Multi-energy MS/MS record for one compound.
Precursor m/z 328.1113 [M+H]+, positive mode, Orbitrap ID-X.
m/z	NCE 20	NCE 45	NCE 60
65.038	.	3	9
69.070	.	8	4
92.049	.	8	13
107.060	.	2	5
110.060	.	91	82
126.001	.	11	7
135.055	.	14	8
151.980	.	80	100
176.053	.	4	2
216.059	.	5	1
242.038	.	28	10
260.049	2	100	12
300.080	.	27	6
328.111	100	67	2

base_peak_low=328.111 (C17H18N3O2S+); base_peak_high=151.980 (C6H2NO2S+)
FORMULA: C17H17N3O2S
SMILES: c1ccc(Cn2c(=O)c3sccc3n(CC3CCC3)c2=O)nc1
